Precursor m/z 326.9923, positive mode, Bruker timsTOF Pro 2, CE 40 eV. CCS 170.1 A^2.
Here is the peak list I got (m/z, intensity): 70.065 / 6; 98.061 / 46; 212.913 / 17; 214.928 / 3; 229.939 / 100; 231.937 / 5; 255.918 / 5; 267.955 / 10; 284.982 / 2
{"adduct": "[M+H]+", "formula": "C11H11BrN4OS", "precursor_ion": "C11H12BrN4OS+", "fragments": "267.955 C9H7BrN3S+, 229.939 C6H5BrN3S+, 214.928 C6H4BrN2S+, 212.913 C6H2BrN2S+, 98.061 C5H8NO+, 70.065 C4H8N+", "diagnostic_ions": "70.065 = pyrrolinium (proline/pyrrolidine immonium)", "smiles": "CN1CC(Nc2ncnc3cc(Br)sc23)CC1=O"}
